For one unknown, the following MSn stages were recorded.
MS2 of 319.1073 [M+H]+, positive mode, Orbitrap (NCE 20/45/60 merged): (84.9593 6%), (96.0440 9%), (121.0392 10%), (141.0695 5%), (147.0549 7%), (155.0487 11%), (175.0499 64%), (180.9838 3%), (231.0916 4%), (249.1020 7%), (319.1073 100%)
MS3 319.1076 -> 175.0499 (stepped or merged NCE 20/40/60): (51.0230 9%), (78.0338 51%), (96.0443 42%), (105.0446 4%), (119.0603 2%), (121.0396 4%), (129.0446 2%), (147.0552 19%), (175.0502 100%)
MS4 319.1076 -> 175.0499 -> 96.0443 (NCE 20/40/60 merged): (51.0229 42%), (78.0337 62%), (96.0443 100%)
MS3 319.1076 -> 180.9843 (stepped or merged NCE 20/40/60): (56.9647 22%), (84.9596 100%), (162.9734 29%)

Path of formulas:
C19H15N2O3+ -(C10H8O)-> C9H7N2O2+
{"formula": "C19H14N2O3", "smiles": "O=C1CC2c3ccccc3C1C1C(=O)N(c3cccnc3)C(=O)C21"}
